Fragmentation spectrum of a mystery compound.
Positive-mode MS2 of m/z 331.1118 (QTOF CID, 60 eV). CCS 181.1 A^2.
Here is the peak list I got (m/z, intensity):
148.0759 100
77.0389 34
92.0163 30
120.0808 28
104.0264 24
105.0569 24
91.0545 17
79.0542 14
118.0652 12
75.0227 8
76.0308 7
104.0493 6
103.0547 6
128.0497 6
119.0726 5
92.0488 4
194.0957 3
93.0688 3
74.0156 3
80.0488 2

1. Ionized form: [M+H]+
2. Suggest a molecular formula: C17H18N2O3S
3. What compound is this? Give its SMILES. CN(C)S(=O)(=O)c1ccc(C(=O)N2CCc3ccccc32)cc1
